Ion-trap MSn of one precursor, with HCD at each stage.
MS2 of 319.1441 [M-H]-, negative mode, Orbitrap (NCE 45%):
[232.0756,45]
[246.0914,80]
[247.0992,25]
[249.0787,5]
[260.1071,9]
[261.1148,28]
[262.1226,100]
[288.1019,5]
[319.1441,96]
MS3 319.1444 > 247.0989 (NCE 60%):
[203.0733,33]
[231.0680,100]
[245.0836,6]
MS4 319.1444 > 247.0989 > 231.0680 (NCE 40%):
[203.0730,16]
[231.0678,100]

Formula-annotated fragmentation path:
C20H19N2O2- -(C3H6NO)-> C17H13NO- -(CH4)-> C16H9NO-
{"formula": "C20H20N2O2", "smiles": "COc1cccc(-c2[nH]c3ccccc3c2C2CCC(=O)N2C)c1"}
